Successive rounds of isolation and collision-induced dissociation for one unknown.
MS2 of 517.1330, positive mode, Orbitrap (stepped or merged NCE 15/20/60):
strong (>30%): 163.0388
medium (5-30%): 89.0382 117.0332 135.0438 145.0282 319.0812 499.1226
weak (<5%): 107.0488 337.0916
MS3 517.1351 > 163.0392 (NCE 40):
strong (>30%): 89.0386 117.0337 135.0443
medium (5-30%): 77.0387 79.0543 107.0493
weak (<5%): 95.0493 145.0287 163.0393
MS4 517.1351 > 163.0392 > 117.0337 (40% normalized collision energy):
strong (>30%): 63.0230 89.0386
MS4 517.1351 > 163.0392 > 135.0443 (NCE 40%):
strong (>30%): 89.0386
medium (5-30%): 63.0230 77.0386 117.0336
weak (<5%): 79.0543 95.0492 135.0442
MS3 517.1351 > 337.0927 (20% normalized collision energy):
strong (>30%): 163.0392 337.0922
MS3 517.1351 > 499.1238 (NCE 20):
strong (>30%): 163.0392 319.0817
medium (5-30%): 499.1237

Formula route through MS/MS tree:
C25H25O12+ -(C16H18O9)-> C9H7O3+ -(CH2O2)-> C8H5O+
C25H25O12+ -(C16H18O9)-> C9H7O3+ -(CO)-> C8H7O2+
C25H25O12+ -(C9H8O4)-> C16H17O8+
C25H25O12+ -(H2O)-> C25H23O11+
ADDUCT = [M+H]+
FORMULA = C25H24O12
NP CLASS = Shikimates and Phenylpropanoids > Phenylpropanoids (C6-C3) > Cinnamic acids and derivatives
NAME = Dicaffeoylquinic acid
SMILES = O=C(C=Cc1ccc(O)c(O)c1)OC1CC(O)(C(=O)O)CC(OC(=O)C=Cc2ccc(O)c(O)c2)C1O
